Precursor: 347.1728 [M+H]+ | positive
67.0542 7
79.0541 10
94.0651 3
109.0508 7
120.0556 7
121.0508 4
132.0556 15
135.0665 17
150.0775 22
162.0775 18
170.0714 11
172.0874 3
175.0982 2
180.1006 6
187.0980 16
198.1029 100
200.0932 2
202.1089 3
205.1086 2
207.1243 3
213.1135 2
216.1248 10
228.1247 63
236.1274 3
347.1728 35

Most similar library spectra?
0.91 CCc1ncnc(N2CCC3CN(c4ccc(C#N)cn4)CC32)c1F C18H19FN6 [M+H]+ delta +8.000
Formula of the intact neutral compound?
C18H18N8
For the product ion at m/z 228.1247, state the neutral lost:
C6H5N3
Calc. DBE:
14
SMILES:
c1(C#N)ccc(N2CC3CCN(c4nccn5c(C)nnc45)C3C2)nc1
Which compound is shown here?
6-(1-{3-methyl-[1,2,4]triazolo[4,3-a]pyrazin-8-yl}-octahydropyrrolo[2,3-c]pyrrol-5-yl)pyridine-3-carbonitrile
Instrument:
Orbitrap ID-X
Which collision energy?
NCE 45
